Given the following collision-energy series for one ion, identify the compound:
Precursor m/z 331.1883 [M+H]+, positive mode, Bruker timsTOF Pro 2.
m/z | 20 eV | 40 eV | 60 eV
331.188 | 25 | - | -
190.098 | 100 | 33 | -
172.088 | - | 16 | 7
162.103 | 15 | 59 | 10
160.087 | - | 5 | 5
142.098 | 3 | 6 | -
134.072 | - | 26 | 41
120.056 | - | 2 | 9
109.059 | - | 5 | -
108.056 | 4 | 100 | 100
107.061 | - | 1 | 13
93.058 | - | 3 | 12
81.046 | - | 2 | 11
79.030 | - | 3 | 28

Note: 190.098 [C10H12N3O+] is the top peak at low CE, replaced by 108.056 [C5H6N3+] once the energy is high.
{"fragments": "190.098 C10H12N3O+; 172.088 C10H10N3+; 162.103 C9H12N3+; 134.072 C7H8N3+; 108.056 C5H6N3+; 107.061 C6H7N2+; 93.058 C6H7N+; 81.046 C4H5N2+", "formula": "C16H22N6O2", "smiles": "COCCn1ccc(NC(=O)C2CCN(c3cnccn3)CC2)n1", "name": "N-[1-(2-methoxyethyl)-1H-pyrazol-3-yl]-1-(pyrazin-2-yl)piperidine-4-carboxamide"}
